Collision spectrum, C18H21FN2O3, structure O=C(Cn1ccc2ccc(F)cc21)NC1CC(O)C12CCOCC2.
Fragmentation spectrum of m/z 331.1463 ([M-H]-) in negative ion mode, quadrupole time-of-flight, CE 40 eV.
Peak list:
# 5-30%
126.035 [C9H4N-], 134.061 [C8H8NO-], 287.120 [C16H16FN2O2-]
# >30%
134.042 [C8H5FN-], 146.041 [C9H5FN-], 148.058 [C9H7FN-], 174.036 [C10H5FNO-], 217.078 [C12H10FN2O-]
Collision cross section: 178.6
